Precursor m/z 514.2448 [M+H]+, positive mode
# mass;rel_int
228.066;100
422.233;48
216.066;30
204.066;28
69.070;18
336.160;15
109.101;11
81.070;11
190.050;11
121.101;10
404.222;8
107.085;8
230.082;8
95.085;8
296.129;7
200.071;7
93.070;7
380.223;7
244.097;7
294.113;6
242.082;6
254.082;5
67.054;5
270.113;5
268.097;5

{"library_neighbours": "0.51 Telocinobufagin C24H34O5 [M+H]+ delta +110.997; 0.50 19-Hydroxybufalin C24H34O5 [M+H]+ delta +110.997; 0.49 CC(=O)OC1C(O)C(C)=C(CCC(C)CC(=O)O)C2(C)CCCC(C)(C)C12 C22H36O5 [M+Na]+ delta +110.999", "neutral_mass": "513.2363", "formula": "C28H35NO8", "smiles": "CC(C)=CCCC1(C)Oc2cc3c(c4c2C2C(O4)C(C)(O)CCC21)CN(C(CCC(=O)O)C(=O)O)C3=O", "instrument": "Orbitrap ID-X", "collision_energy": "60% (normalized)"}
